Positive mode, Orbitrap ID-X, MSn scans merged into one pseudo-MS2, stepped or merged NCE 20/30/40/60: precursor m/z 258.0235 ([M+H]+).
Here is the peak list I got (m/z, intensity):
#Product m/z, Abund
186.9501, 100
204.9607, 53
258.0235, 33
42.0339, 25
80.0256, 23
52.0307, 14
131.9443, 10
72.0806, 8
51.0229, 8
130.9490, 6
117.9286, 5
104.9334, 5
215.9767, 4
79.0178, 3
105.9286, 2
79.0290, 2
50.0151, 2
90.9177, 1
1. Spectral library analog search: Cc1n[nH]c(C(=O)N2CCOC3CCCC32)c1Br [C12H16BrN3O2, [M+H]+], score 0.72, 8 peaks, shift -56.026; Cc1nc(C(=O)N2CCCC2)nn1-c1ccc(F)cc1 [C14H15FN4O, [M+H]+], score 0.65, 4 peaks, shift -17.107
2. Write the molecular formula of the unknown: C9H12BrN3O
3. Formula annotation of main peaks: 186.9501 C5H4BrN2O+, 80.0256 C5H4O+, 72.0806 C4H10N+, 52.0307 C4H4+, 42.0339 C2H4N+
4. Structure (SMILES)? Cc1[nH]nc(C(=O)N2CC(C)C2)c1Br
